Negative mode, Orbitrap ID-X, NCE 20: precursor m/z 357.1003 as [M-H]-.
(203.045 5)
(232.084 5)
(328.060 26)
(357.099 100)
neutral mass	358.1084
candidate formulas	C15H17F3N4OS (+0.2 ppm), C19H19ClN2O3 (-2.4 ppm), C19H22Cl2F2 (+2.6 ppm); 56 CHNOPSFCl formulas within 5 ppm
formula	C19H19ClN2O3
smiles	N1(Cc2cccc(Cl)c2)C(=O)C(NC(C)=O)c2cc(OCC)ccc21
